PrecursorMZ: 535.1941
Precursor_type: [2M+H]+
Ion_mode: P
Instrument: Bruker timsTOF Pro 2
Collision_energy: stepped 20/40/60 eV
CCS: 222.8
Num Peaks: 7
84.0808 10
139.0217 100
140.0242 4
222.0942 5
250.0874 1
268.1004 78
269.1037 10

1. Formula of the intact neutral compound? C13H17NO3S
2. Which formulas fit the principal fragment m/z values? 268.1004 C13H18NO3S+, 222.0942 C12H16NOS+, 139.0217 C7H7OS+, 84.0808 C5H10N+
3. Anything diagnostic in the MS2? 84.0808 = tetrahydropyridinium (piperidine type)
4. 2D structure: Cc1cc(C(=O)N2CCCCC2C(=O)O)sc1C
